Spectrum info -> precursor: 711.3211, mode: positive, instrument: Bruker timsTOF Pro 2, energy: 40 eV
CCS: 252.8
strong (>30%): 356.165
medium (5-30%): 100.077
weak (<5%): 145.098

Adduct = [2M+H]+
Formula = C16H25N3O4S
Groups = amide; tertiary amine; sulfonamide; benzene ring; morpholine
Smiles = CC(NC(=O)CN1CCOCC1)c1ccc(S(=O)(=O)N(C)C)cc1
